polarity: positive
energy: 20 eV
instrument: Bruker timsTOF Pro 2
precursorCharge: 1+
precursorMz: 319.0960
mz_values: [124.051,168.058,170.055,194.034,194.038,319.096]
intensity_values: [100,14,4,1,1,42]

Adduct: [M+H]+
Formula: C15H15ClN4O2
Fragments: 168.058 C9H11ClN+; 124.051 C5H6N3O+
Smiles: Cn1cc(NC(=O)C(=O)N2CCc3ccc(Cl)cc3C2)cn1
